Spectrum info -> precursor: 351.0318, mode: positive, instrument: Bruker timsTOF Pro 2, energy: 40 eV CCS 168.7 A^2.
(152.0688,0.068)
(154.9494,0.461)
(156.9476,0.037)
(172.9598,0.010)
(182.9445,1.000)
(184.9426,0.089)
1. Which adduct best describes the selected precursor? [M+H]+
2. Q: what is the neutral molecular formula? C13H14BrF3N2O
3. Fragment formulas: 182.9445 C7H4BrO+, 154.9494 C6H4Br+, 152.0688 C6H9F3N+
4. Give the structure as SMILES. c1cc(Br)cc(C(=O)N2CC(N)CCC2C(F)(F)F)c1
